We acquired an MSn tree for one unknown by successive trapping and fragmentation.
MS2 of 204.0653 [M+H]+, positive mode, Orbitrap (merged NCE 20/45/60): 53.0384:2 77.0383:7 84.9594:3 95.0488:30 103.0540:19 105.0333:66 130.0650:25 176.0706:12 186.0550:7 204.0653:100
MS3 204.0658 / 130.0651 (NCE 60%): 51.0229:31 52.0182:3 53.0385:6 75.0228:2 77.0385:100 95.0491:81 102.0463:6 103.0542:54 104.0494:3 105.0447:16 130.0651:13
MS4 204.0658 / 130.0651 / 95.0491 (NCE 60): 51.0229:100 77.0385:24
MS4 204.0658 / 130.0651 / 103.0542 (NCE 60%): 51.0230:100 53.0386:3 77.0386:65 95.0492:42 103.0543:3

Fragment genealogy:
C11H10NO3+, minus C2H2O3 gives C9H8N+, minus CHN gives C8H7+
1. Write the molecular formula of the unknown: C11H9NO3
2. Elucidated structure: Cc1nc(C(=O)O)c(-c2ccccc2)o1
